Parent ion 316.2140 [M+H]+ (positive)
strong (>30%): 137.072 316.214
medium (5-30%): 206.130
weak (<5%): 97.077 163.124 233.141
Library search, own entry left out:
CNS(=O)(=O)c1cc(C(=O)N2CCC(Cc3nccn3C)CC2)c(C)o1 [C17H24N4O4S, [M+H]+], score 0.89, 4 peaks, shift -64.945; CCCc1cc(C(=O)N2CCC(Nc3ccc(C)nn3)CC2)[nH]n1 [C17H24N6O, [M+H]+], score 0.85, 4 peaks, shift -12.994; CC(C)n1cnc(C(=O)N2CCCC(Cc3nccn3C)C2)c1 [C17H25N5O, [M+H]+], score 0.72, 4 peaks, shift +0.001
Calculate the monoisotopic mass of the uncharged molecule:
315.2059
Proposed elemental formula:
C17H25N5O
Which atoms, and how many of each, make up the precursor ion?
C17H26N5O+
Q: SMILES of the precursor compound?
CCn1ccnc1C1CCCCN1C(=O)c1c(C)nn(C)c1C
Common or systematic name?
2-(1-ethyl-1H-imidazol-2-yl)-1-(1,3,5-trimethyl-1H-pyrazole-4-carbonyl)piperidine
Instrument:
Bruker timsTOF Pro 2
Collision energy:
20 eV
Collision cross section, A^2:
176.2
